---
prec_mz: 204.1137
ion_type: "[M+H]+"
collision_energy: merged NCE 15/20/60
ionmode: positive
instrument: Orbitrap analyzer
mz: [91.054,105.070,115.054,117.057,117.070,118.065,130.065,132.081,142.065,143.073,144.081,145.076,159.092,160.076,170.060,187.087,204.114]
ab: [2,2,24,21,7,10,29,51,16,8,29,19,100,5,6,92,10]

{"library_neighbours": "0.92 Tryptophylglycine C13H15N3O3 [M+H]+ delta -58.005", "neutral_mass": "203.1059", "candidate_formulas": "C11H13N3O (+2.8 ppm), C8H14FN3O2 (-2.9 ppm)", "formula": "C11H13N3O", "fragments": "187.087 C11H11N2O+, 159.092 C10H11N2+, 144.081 C10H10N+, 132.081 C9H10N+, 130.065 C9H8N+", "rdbe": "7", "groups": "amide, primary amine, benzene ring, indole", "smiles": "NC(=O)C(N)Cc1c[nH]c2ccccc12", "name": "L-Tryptophanamide"}
